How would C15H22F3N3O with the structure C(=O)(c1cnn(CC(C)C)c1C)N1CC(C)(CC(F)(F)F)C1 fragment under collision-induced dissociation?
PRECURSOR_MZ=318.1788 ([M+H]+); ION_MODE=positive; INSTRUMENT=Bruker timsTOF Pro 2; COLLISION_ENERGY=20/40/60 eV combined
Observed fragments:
intense (30-100%) at m/z 109.040, 165.103, 318.179.
moderate (5-30%) at m/z 97.045, 117.052.
faint (0-5%) at m/z 73.045, 77.020, 82.029, 180.064, 262.117.
CCS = 172.7
